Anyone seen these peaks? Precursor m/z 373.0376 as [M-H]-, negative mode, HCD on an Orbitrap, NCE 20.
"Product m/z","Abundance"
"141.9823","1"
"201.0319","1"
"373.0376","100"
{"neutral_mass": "374.0452", "candidate_formulas": "C13H15ClN4O5S (-0.8 ppm), C12H12F5N2O4P (-1.6 ppm), C13H16FN4O2PS2 (+3.3 ppm); 91 CHNOPSFCl formulas within 5 ppm", "formula": "C13H15ClN4O5S", "precursor_ion": "C13H14ClN4O5S-", "groups": "amide, methoxy, sulfonamide, benzene ring, aryl chloride", "smiles": "COCCOc1ccc(Cl)cc1S(=O)(=O)NC(=O)c1cnnn1C"}
